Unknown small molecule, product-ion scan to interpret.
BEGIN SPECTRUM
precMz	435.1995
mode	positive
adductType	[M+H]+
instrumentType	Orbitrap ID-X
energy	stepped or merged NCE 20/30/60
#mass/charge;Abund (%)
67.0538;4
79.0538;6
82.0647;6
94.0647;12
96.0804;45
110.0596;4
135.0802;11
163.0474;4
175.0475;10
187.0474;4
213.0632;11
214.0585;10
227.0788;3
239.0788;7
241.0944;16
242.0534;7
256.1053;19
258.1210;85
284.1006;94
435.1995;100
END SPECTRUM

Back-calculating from [M+H]+, 435.1995 - 1.0073 yields a neutral mass of 434.1922 Da.
Of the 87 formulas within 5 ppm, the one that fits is C22H25F3N4O2 (-1.7 ppm, RDBE 11).
My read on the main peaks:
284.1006 C13H13F3N3O+, loss of C9H13NO
258.1210 C12H15F3N3+, loss of C10H11NO2
256.1053 C12H13F3N3+, loss of C10H13NO2
241.0944 C12H12F3N2+, loss of C10H14N2O2
96.0804 C6H10N+, loss of C16H16F3N3O2
Final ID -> COc1ccc(CCNC(=O)N2CCC3CN(c4ccc(C(F)(F)F)cn4)CC32)cc1 | C22H25F3N4O2
